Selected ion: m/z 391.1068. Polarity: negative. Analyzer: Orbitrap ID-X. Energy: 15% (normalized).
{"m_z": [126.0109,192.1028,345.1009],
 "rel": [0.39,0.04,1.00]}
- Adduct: [M+HCOO]-
- Possible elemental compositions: C18H19ClN2O3 (+0.5 ppm), C14H17F3N4OS (+3.1 ppm), C11H16ClFN8O2 (+5.0 ppm); 44 CHNOPSFCl formulas within 5 ppm
- Neutral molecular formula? C18H19ClN2O3
- Which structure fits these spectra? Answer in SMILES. O=C(Nc1ccc(Cl)cc1)Nc1cccc(OCC2CCCO2)c1
